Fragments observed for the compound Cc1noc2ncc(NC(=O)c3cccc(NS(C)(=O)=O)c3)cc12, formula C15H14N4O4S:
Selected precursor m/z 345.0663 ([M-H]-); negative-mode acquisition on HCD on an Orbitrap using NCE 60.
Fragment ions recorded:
>30%: 160.0146, 224.0460 | 5-30%: 41.9981, 65.0140, 76.9698, 90.0344, 91.0422, 92.0501, 133.0276, 169.0197, 169.0399, 174.0304, 180.0558, 181.0402, 196.0507, 197.0352, 208.0508, 210.0303, 238.0617, 251.0567
